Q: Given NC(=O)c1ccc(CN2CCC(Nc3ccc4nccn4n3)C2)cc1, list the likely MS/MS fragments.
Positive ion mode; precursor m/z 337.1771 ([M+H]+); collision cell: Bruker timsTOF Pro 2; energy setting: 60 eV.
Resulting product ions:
- +++ [>30%]: 106.065 [C7H8N+] 161.083 [C8H9N4+]
- ++ [5-30%]: 77.039 [C6H5+] 93.045 120.056 [C6H6N3+] 134.062 [C8H8NO+] 135.067 [C6H7N4+]
- + [<5%]: 79.054 [C6H7+] 91.054 [C7H7+] 94.052 105.033 [C7H5O+] 108.055 118.040 [C6H4N3+] 119.048 [C8H7O+] 147.066 [C7H7N4+] 159.067 [C8H7N4+] 173.082 [C9H9N4+] 175.098 [C9H11N4+] 202.107 [C10H12N5+]
CCS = 167.8
